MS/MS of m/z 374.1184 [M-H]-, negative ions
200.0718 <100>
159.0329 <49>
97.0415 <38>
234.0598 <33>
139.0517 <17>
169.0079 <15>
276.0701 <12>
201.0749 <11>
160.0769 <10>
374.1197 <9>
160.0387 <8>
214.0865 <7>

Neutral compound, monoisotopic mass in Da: 375.1253. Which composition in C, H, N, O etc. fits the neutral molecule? C18H21N3O4S. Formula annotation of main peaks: 234.0598 C12H12NO2S-, 159.0329 C9H5NO2-, 97.0415 C4H5N2O-. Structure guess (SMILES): Cc1cc(NC(=O)CSCC(=O)N(Cc2cccc(O)c2)C2CC2)no1. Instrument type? Bruker timsTOF Pro 2. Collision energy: stepped 20/40/60 eV. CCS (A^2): 179.7.
